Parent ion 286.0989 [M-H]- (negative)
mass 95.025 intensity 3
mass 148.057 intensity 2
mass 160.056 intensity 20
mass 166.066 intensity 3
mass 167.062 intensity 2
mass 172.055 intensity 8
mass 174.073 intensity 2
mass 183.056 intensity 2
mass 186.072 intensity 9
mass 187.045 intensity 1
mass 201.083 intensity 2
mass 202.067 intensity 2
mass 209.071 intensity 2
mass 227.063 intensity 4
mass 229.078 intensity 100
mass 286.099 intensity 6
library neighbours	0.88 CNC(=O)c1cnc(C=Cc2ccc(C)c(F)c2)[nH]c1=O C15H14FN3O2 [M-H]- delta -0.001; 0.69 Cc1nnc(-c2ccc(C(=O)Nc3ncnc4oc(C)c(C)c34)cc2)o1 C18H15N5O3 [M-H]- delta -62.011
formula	C15H14FN3O2
fragments	229.078 C13H10FN2O-, 227.063 C13H8FN2O-
name	2-[2-(4-fluoro-3-methylphenyl)ethenyl]-N-methyl-6-oxo-1,6-dihydropyrimidine-5-carboxamide
smiles	C(=Cc1ncc(C(=O)NC)c(=O)[nH]1)c1ccc(F)c(C)c1
instrument	Bruker timsTOF Pro 2
collision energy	40 eV
ccs	173.4
